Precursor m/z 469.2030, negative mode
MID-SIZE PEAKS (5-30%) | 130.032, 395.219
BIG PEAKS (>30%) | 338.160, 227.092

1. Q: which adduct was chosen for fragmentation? [M-H]-
2. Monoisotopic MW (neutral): 470.2100
3. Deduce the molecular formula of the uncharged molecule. C23H30N6O3S
4. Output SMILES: C1CCC(NC(=O)c2ccc3c(=O)n(CCC)c4nnc(SCC(=O)NC(C)C)n4c3c2)C1
5. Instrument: Orbitrap ID-X
6. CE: NCE 30%
